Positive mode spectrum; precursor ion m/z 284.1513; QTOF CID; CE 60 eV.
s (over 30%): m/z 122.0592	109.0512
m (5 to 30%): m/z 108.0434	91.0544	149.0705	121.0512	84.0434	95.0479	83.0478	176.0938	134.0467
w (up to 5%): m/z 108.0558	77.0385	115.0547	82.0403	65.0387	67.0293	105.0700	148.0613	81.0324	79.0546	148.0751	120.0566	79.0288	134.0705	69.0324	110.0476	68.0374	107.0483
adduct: [M+H]+
neutral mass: 283.1433
precursor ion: C15H18N5O+
fragments: 176.0938 C8H10N5+, 134.0467 C5H4N5+, 121.0512 C5H5N4+, 115.0547 C9H7+, 95.0479 C6H7O+, 91.0544 C7H7+, 77.0385 C6H5+, 65.0387 C5H5+
diagnostic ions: 77.0385 = phenyl
formula: C15H17N5O
rdbe: 10
groups: aniline nitrogen; benzene ring; pyrimidine
smiles: Cc1ccc(OCCNc2cc(C)nc3ncnn23)cc1
